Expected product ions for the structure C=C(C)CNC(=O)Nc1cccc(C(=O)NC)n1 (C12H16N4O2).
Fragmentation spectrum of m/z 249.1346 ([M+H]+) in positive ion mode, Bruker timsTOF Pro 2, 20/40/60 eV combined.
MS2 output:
249.135 (5), 178.061 (30), 160.051 (18), 152.082 (47), 147.019 (3), 134.072 (35), 121.040 (24), 119.024 (14), 93.045 (100), 91.030 (9), 72.081 (4), 66.034 (6)
